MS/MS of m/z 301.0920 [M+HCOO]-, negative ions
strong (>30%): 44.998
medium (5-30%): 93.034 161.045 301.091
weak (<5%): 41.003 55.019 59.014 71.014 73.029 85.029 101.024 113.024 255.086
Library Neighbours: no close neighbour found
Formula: C12H16O6
Fragments: 161.045 C6H9O5-, 93.034 C6H5O-, 44.998 CHO2-
Rdbe: 5
Class: Organooxygen compounds / Carbohydrates and carbohydrate conjugates
Smiles: OCC1OC(Oc2ccccc2)C(O)C(O)C1O
Name: Phenyl beta-D-glucopyranoside
Instrument: Orbitrap ID-X, MSn scans merged into one pseudo-MS2
Collision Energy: NCE 15/20/40/60 merged
